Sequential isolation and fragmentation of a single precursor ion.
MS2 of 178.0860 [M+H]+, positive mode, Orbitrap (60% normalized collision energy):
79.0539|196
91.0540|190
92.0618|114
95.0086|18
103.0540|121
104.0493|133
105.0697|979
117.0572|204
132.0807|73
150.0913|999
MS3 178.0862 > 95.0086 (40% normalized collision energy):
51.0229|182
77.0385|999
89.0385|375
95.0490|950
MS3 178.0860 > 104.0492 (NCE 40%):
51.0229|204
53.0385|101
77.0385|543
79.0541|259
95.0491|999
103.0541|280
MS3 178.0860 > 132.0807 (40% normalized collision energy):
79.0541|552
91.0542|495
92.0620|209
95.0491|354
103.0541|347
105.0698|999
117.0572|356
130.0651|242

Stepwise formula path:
C10H12NO2+ -(C3H6O2)-> C7H6N+
C10H12NO2+ -(CH2O2)-> C9H10N+
formula	C10H11NO2
smiles	C(=O)(O)c1cc2c(cn1)CCCC2
